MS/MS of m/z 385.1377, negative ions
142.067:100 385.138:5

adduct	[M-H]-
candidate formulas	C21H20F2N2O3 (+2.0 ppm), C11H18F4N8O3 (+3.0 ppm), C14H28Cl2N4O4 (-9.8 ppm); 118 CHNOPSFCl formulas within 10 ppm
formula	C21H20F2N2O3
rdbe	12
groups	methoxy; urea; benzene ring
smiles	COc1cc(CCNC(=O)Nc2cccc3ccccc23)ccc1OC(F)F
instrument	Bruker timsTOF Pro 2
collision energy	20/40/60 eV combined
ccs	187.8
